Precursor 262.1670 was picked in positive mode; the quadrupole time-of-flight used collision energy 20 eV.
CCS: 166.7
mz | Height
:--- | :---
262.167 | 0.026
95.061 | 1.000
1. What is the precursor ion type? [M+H]+
2. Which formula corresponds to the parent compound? C13H19N5O
3. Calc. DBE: 7
4. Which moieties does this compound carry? pyrazole
5. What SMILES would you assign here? C1(Cc2nnc(NCc3cnn(C)c3)o2)CCCC1
6. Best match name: 5-(cyclopentylmethyl)-N-[(1-methyl-1H-pyrazol-4-yl)methyl]-1,3,4-oxadiazol-2-amine
